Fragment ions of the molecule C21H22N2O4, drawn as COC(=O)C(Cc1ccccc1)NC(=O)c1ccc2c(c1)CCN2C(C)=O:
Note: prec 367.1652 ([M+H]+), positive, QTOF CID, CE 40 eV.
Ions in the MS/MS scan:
add_peak(118.066, 5) C8H8N+; add_peak(146.061, 100) C9H8NO+; add_peak(188.071, 59) C11H10NO2+
Ion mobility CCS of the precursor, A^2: 188.5
